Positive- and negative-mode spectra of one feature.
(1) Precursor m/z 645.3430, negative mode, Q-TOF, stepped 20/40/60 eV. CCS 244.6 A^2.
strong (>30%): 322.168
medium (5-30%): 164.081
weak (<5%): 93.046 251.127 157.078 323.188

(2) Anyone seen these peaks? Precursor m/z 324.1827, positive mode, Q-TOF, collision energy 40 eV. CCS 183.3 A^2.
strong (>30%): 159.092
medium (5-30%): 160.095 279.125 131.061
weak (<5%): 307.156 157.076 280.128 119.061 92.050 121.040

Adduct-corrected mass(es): 323.1751 from 645.3430 as [2M-H]-; 323.1754 from 324.1827 as [M+H]+.
1. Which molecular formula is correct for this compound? C18H21N5O
2. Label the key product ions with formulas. from the [2M-H]- precursor, 322.168 C18H20N5O-, 164.081 C8H10N3O-
3. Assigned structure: CCNC(=O)c1ccc(NCCCc2nc3ccccc3[nH]2)nc1
